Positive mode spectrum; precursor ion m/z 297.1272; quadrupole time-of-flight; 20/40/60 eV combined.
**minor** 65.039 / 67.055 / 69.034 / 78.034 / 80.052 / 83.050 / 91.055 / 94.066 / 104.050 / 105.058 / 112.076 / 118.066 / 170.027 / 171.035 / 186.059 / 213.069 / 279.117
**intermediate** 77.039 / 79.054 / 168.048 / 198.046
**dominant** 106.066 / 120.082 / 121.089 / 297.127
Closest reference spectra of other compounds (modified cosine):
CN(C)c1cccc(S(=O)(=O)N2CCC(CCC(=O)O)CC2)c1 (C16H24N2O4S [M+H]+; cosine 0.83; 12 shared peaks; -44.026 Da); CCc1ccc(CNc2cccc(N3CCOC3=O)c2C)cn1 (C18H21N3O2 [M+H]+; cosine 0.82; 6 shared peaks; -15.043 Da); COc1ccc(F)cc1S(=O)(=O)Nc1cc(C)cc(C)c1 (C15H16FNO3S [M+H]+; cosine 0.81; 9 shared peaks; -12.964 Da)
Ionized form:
[M+H]+
Composition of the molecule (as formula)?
C14H20N2O3S
Ion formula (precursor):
C14H21N2O3S+
Structure, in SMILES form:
CN(C)c1cccc(S(=O)(=O)N2CC(O)(C3CC3)C2)c1
